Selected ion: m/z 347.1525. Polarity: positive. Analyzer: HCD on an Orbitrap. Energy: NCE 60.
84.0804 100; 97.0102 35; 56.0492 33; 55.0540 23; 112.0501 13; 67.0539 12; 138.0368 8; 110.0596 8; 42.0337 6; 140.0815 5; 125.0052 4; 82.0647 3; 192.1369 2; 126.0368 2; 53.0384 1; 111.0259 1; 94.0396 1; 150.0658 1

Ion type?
[M+H]+
Which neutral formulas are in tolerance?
C14H20F2N4O4 (-0.1 ppm), C16H27Cl2F3 (+3.0 ppm), C17H22N4O2S (-3.2 ppm); 34 CHNOPSFCl formulas within 5 ppm
Deduce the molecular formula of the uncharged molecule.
C17H22N4O2S
Assign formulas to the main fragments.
138.0368 C7H8NS+, 112.0501 C4H6N3O+, 110.0596 C6H8NO+, 97.0102 C5H5S+, 84.0804 C5H10N+, 67.0539 C5H7+, 56.0492 C3H6N+, 55.0540 C4H7+
Which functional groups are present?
amide; piperidine; thiophene
What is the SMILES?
C1CC(Nc2nccnc2OCC)CCN1C(=O)Cc1cccs1
Molecule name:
1-{4-[(3-ETHOXYPYRAZIN-2-YL)AMINO]PIPERIDIN-1-YL}-2-(THIOPHEN-2-YL)ETHAN-1-ONE
